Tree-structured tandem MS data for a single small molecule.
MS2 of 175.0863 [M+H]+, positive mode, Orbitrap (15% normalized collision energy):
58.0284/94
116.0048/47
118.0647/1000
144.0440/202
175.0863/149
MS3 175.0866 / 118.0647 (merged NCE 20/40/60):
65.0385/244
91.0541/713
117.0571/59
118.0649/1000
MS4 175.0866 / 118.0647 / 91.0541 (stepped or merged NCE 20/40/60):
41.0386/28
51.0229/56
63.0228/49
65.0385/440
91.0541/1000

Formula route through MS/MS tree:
C10H11N2O+, minus C2H3NO gives C8H8N+, minus CHN gives C7H7+
formula	C10H10N2O
np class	Alkaloids > Tryptophan alkaloids
name	N-methyl-1H-indole-2-carboxamide
smiles	CNC(=O)c1cc2ccccc2[nH]1
